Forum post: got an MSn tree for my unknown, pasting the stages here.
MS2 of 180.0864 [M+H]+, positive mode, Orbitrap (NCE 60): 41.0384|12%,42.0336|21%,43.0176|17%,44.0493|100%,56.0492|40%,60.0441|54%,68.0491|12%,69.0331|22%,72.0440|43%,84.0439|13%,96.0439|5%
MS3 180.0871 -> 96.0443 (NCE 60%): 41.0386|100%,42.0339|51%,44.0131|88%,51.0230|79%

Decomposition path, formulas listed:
C6H14NO5+ -(CH8O4)-> C5H6NO+
Q: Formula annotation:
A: C6H13NO5
Q: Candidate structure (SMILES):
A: NC(C=O)C(O)C(O)C(O)CO
Q: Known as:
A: (2R,3R,4S,5R)-2-amino-3,4,5,6-tetrahydroxyhexanal
Q: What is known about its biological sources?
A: Escherichia coli
